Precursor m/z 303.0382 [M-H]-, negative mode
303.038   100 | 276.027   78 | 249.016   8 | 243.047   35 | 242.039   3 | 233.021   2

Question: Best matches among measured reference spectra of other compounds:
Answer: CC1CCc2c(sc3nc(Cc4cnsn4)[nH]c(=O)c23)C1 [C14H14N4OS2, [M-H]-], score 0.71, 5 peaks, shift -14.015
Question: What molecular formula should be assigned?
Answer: C13H12N4OS2
Question: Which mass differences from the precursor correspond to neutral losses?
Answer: CHN (hydrogen cyanide) to 276.027
Question: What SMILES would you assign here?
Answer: O=c1[nH]c(Cc2cnsn2)nc2sc3c(c12)CCCC3
Question: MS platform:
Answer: Bruker timsTOF Pro 2
Question: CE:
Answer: 20 eV
Question: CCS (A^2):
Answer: 250.7
